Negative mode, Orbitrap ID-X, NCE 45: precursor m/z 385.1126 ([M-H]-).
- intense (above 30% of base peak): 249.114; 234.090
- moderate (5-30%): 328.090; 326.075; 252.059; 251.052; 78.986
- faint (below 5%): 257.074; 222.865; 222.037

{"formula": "C22H18N4OS", "fragments": "328.090 C20H14N3S-; 326.075 C20H12N3S-; 252.059 C14H10N3S-"}
